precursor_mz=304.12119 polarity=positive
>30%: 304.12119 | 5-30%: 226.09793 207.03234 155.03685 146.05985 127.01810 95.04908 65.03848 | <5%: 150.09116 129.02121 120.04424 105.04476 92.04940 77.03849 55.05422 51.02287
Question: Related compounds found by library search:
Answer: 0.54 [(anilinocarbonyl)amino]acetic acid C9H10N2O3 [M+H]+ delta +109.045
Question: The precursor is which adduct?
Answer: [M+H]+
Question: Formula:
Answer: C16H18ClN3O
Question: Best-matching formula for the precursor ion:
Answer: C16H19ClN3O+
Question: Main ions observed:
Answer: 226.09793 C13H12N3O+, 207.03234 C10H8ClN2O+, 77.03849 C6H5+, 65.03848 C5H5+, 55.05422 C4H7+, 51.02287 C4H3+
Question: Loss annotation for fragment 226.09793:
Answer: C3H7Cl
Question: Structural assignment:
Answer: CC1CCN(c2cnn(-c3ccccc3)c(=O)c2Cl)CC1
Question: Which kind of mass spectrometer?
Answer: Orbitrap ID-X, MSn scans merged into one pseudo-MS2
Question: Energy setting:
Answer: stepped or merged NCE 20/40/45/60
